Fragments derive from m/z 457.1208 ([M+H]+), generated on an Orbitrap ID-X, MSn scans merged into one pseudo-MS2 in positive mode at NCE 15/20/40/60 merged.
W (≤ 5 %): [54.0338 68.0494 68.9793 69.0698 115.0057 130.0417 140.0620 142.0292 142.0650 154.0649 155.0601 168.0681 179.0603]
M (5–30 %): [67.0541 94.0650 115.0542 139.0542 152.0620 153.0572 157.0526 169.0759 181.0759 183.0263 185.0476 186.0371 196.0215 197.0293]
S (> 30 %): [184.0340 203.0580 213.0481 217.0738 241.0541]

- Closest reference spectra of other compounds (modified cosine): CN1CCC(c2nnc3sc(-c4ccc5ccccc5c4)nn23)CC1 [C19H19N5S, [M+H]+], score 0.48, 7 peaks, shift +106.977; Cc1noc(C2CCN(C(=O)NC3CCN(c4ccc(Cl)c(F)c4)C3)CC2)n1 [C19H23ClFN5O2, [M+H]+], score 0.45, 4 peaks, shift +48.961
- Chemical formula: C21H21ClN6O2S
- What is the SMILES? CCCCc1nc(Cl)c(C(=O)OC)n1Cc1ccc(-c2ccccc2-c2nn[nH]n2)s1
